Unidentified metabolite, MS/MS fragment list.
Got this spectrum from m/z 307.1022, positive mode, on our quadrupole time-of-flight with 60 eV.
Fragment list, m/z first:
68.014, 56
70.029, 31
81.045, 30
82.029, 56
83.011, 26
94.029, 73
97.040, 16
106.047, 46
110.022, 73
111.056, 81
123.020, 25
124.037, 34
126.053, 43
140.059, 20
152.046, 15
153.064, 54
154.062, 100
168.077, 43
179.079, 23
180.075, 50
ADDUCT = [M+H]+
FORMULA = C11H13F3N4O3
SMILES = Cn1c(=O)cc(N2CCN(CC(F)(F)F)C(=O)C2)[nH]c1=O
